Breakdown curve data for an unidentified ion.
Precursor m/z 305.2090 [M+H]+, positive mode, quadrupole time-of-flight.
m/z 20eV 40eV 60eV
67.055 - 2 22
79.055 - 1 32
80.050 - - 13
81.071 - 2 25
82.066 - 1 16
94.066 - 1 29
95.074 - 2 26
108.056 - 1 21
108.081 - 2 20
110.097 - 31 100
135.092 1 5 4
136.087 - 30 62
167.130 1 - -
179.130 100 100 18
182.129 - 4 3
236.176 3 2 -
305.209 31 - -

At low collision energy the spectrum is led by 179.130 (C9H15N4+); at high energy, 110.097 (C7H12N+) takes over.
1. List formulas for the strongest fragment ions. 179.130 C9H15N4+; 136.087 C7H10N3+; 110.097 C7H12N+; 108.081 C7H10N+; 108.056 C5H6N3+; 95.074 C6H9N+; 94.066 C6H8N+; 82.066 C5H8N+
2. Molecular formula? C15H24N6O
3. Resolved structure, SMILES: CC(C)(C)c1nc(CN2CCCC(Cn3cncn3)C2)no1
